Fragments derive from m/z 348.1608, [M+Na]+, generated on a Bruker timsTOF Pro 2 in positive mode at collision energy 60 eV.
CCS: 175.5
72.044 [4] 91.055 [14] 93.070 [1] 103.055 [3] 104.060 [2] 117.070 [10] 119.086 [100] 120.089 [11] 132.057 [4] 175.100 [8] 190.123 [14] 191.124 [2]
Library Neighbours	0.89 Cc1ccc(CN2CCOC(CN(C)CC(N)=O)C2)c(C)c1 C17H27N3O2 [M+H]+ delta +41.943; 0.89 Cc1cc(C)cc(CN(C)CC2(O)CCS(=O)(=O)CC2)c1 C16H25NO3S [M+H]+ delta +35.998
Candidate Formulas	C17H27NO3S (+1.3 ppm), C15H29F2NS2 (+1.9 ppm), C16H30Cl2FN (-7.2 ppm); 26 CHNOPSFCl formulas within 10 ppm
Formula	C17H27NO3S
Rdbe	5
Name	N-tert-butyl-N-(2-methanesulfonylethyl)-2-(4-methylphenyl)propanamide
Smiles	Cc1ccc(C(C)C(=O)N(CCS(C)(=O)=O)C(C)(C)C)cc1
